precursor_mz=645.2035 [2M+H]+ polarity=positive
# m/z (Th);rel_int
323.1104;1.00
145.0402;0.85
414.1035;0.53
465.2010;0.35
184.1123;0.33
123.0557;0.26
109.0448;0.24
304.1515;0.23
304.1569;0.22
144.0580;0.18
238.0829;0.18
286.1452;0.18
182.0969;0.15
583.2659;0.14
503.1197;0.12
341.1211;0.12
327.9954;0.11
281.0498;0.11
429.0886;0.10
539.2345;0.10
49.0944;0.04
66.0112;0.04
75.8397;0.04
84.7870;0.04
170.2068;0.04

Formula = C16H11FN6O
Smiles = c1cc(F)ccc1Cc1noc(-c2cccc(-n3cnnn3)c2)n1
Instrument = Bruker timsTOF Pro 2
Collision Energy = 40 eV
Ccs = 235.8
